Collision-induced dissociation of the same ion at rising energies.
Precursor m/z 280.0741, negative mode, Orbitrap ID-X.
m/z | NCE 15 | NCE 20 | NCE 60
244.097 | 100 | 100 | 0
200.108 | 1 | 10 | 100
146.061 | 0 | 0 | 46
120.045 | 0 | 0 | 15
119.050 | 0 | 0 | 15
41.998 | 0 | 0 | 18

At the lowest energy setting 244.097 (C14H14NO3-) is the base peak; at the highest, 200.108 (C13H14NO-) is.
{"adduct": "[M+Cl]-", "fragments": "244.097 C14H14NO3-; 200.108 C13H14NO-; 146.061 C9H8NO-; 120.045 C7H6NO-; 41.998 CNO-", "formula": "C14H15NO3", "smiles": "O=C(O)c1cccc(C(=O)NC2CC=CCC2)c1"}
